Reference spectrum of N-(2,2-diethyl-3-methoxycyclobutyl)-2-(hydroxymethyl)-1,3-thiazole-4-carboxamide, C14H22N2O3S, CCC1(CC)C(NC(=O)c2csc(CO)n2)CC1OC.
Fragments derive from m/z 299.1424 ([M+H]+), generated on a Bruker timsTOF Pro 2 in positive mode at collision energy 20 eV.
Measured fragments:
MAJOR: 109.102 [C8H13+],159.023,299.143 [C14H23N2O3S+]
MODERATE: 67.055 [C5H7+],71.049 [C4H7O+],81.070 [C6H9+],99.081 [C6H11O+],141.129 [C9H17O+],141.997 [C5H4NO2S+],171.023,267.117 [C13H19N2O2S+]
MINOR: 141.012 [C5H5N2OS+],197.038 [C8H9N2O2S+]
CCS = 171.9
